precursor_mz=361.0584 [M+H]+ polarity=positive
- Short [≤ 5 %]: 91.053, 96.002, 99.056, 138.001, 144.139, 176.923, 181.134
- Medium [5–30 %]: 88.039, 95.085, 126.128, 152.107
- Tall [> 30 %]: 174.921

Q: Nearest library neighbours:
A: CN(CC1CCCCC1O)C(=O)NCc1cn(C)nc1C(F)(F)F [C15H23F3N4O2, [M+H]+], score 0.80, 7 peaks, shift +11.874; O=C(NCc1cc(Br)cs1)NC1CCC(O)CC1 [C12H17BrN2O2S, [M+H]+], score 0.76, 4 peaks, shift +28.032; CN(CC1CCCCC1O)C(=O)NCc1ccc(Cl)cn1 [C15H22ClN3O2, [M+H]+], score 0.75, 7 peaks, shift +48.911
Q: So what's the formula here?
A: C14H21BrN2O2S
Q: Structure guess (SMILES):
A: CN(CC1CCCCC1O)C(=O)NCc1ccc(Br)s1
Q: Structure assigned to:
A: 3-[(5-bromothiophen-2-yl)methyl]-1-[(2-hydroxycyclohexyl)methyl]-1-methylurea
Q: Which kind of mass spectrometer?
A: Bruker timsTOF Pro 2
Q: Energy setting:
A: 40 eV
Q: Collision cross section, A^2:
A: 175.5
